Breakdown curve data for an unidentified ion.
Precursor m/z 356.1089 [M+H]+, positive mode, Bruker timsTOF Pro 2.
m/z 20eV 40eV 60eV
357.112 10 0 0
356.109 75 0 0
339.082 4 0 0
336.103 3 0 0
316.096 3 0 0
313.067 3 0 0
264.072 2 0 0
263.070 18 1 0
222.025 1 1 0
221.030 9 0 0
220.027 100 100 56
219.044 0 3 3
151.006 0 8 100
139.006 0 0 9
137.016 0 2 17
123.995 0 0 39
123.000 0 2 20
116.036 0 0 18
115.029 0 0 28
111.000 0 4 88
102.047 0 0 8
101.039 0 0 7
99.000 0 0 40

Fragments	263.070 C12H12ClN4O+, 220.027 C10H7ClN3O+, 111.000 C6H4Cl+
Formula	C15H16ClF2N5O
Smiles	Cc1nn(-c2cccc(Cl)c2)nc1C(=O)N1CCNCC1C(F)F
